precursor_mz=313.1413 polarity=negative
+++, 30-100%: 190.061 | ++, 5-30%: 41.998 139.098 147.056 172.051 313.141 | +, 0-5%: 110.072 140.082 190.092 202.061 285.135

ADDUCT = [M-H]-
FORMULA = C15H18N6O2
SMILES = CC(C)c1n[nH]c(CNC(=O)c2ccc3[nH]c(=O)n(C)c3c2)n1
INSTRUMENT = Orbitrap ID-X
COLLISION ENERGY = 30% (normalized)
